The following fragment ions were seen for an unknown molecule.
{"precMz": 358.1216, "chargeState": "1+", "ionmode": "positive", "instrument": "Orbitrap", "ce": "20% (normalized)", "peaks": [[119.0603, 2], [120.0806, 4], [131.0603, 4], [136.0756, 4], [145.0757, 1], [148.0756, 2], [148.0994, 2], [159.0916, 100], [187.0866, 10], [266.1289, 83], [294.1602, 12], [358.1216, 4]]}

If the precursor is [M+H]+, then M = 358.1216 - 1.0073 = 357.1143 Da.
Within 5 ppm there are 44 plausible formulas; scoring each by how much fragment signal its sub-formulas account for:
C18H19N3O3S -1.1 ppm, 100%
C13H20ClN7OS +1.3 ppm, 94%
C9H21FN7O3PS -1.4 ppm, 98%
C12H20N7O2PS +1.8 ppm, 94%
Tie-break: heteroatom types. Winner C18H19N3O3S (-1.1 ppm, RDBE 11); runner-up C9H21FN7O3PS needs more element kinds.
Assign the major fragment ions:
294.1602 C18H20N3O+, loss of sulfur dioxide (O2S)
266.1289 C16H16N3O+, loss of C2H4O2S
187.0866 C11H11N2O+, loss of C7H9NO2S
159.0916 C10H11N2+, loss of C8H9NO3S
136.0756 C8H10NO+, loss of C10H10N2O2S
131.0603 C8H7N2+, loss of C10H13NO3S
120.0806 C8H10N+, loss of C10H10N2O3S
In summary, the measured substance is C1CC1N1c2ccccc2N(CC(=O)N(C)c2ccccc2)S1(=O)=O, of composition C18H19N3O3S.
